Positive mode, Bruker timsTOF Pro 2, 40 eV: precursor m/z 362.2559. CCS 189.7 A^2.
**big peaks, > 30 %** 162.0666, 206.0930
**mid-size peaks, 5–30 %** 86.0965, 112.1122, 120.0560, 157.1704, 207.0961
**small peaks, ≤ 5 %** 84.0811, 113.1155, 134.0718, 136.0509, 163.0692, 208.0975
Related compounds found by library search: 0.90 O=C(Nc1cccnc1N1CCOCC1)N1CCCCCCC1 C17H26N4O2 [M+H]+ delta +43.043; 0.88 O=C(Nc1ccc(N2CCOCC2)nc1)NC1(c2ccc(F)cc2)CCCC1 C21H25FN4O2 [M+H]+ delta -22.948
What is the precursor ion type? [M+H]+
Which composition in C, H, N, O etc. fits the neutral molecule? C19H31N5O2
Write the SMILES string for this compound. N1(c2ncccc2NC(=O)N(CC)CCCN2CCCC2)CCOCC1
Title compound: 3-ethyl-1-[2-(morpholin-4-yl)pyridin-3-yl]-3-[3-(pyrrolidin-1-yl)propyl]urea
